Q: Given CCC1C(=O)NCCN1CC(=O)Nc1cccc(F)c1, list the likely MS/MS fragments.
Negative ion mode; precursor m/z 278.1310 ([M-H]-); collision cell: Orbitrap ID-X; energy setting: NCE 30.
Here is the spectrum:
# BIG PEAKS (over 30%)
110.041 [C6H5FN-]
# MID-SIZE PEAKS (5 to 30%)
152.052 [C8H7FNO-]	278.133
# SMALL PEAKS (up to 5%)
125.072 [C6H9N2O-]	150.036 [C8H5FNO-]
